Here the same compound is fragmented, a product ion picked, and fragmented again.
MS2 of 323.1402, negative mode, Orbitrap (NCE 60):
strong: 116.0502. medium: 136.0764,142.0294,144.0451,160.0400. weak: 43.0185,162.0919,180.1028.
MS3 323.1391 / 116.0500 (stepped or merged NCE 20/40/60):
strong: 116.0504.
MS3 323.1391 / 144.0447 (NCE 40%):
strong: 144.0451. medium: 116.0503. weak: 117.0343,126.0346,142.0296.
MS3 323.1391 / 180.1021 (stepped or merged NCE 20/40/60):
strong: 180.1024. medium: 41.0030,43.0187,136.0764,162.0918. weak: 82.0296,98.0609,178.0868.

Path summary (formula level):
C19H19N2O3-, minus C11H13NO3 gives C8H6N-
C19H19N2O3-, minus C10H13NO2 gives C9H6NO-
C19H19N2O3-, minus C9H5NO gives C10H14NO2-
Which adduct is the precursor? [M-H]-. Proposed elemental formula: C19H20N2O3. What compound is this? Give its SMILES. O=C(OC1CC2CC3CC(C1)N2CC3=O)c1c[nH]c2ccccc12. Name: dolasetron.
